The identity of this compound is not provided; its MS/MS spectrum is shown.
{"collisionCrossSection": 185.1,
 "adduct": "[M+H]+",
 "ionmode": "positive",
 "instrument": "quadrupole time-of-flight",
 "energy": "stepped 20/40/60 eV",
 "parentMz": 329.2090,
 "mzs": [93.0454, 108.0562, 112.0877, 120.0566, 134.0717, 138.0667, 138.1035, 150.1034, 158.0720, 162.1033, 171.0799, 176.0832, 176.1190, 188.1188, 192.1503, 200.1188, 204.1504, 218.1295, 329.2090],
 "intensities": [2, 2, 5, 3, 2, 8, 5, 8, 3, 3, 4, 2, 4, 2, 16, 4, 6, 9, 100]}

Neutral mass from [M+H]+: 329.2090 - 1.0073 = 328.2017 Da.
10 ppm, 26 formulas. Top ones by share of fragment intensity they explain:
C17H24N6O +1.7 ppm, 100%
C14H25FN6O2 -1.8 ppm, 91%
C21H28O3 -6.5 ppm, 98%
Annotation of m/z 93.0454 as C5H5N2+ requires C17H24N6O; C21H28O3 cannot supply it.
With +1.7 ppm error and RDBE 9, C17H24N6O fits the fragments better than the alternatives.
Assigned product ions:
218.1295 C12H16N3O+, loss of C5H9N3
204.1504 C12H18N3+, loss of C5H7N3O
192.1503 C11H18N3+, loss of C6H7N3O
150.1034 C8H12N3+, loss of C9H13N3O
138.1035 C7H12N3+, loss of C10H13N3O
138.0667 C6H8N3O+, loss of C11H17N3
112.0877 C5H10N3+, loss of C12H15N3O
Substructures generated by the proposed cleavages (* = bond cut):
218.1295 *C1CN(c2nccc(CO)n2)CC1C1CC1
204.1504 *CC(c1nc(C(C)C)n[nH]1)C(C*)C1CC1
138.1035 *CC(*)c1nc(C(C)C)n[nH]1
112.0877 *c1nc(C(C)C)n[nH]1
Name: {2-[(3R,4R)-3-cyclopropyl-4-[3-(propan-2-yl)-1H-1,2,4-triazol-5-yl]pyrrolidin-1-yl]pyrimidin-4-yl}methanol; Formula: C17H24N6O; SMILES: CC(C)c1n[nH]c(C2CN(c3nccc(CO)n3)CC2C2CC2)n1
